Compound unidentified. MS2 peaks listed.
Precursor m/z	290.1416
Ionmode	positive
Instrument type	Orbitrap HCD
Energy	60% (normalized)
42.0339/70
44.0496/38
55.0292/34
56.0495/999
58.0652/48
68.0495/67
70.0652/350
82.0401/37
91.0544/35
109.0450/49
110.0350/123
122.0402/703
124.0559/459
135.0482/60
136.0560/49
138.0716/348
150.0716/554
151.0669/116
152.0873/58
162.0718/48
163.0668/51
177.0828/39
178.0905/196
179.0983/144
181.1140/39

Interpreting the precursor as [M+H]+ gives M = 290.1416 - 1.0073, i.e. 289.1343 Da.
Formula: C14H16FN5O, +1.5 ppm, RDBE 9 (one of 9 candidates at 5 ppm).
Annotated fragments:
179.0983 C10H12FN2+, loss of C4H5N3O
178.0905 C10H11FN2+, loss of C4H6N3O
150.0716 C9H9FN+, loss of C5H8N4O
138.0716 C8H9FN+, loss of C6H8N4O
124.0559 C7H7FN+, loss of C7H10N4O
122.0402 C7H5FN+, loss of C7H12N4O
110.0350 C4H4N3O+, loss of C10H13FN2
70.0652 C4H8N+, loss of C10H9FN4O
56.0495 C3H6N+, loss of C11H11FN4O
Annotated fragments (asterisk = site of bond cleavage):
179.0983 *N1CCN(c2ccccc2F)CC1
178.0905 *N1CCN(c2ccccc2F)CC1
110.0350 *C(=O)Cn1cncn1
Taken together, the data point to 1-[4-(2-fluorophenyl)piperazin-1-yl]-2-(1H-1,2,4-triazol-1-yl)ethan-1-one (C14H16FN5O; O=C(Cn1cncn1)N1CCN(c2ccccc2F)CC1).
